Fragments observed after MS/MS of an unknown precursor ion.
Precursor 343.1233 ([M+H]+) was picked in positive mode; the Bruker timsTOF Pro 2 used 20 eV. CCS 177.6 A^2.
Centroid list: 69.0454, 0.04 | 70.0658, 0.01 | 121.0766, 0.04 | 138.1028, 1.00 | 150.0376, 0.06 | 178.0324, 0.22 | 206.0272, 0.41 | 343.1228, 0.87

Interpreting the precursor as [M+H]+ gives M = 343.1233 - 1.0073, i.e. 342.1160 Da.
How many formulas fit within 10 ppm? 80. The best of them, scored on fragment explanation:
C10H18N10S2 +0.9 ppm, 100%
C17H18N4O2S +2.9 ppm, 100%
C13H18N4O7 -4.5 ppm, 100%
Tie-break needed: C17H18N4O2S = C10H18N10S2 on fragment coverage. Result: C17H18N4O2S (+2.9 ppm, RDBE 11).
Major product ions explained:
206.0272 C10H8NO2S+, loss of C7H11N3
178.0324 C9H8NOS+, loss of C8H11N3O
150.0376 C8H8NS+, loss of C9H11N3O2
138.1028 C7H12N3+, loss of C10H7NO2S
121.0766 C7H9N2+, loss of C10H10N2O2S
Likely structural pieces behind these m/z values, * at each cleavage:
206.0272 *C(=O)CN1C(=O)CSc2ccccc21
178.0324 *CN1C(=O)CSc2ccccc21
138.1028 *N1CCCC1c1ncc[nH]1
121.0766 *CCCC(*)c1ncc[nH]1
All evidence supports C17H18N4O2S with the connectivity O=C1CSc2ccccc2N1CC(=O)N1CCCC1c1ncc[nH]1.
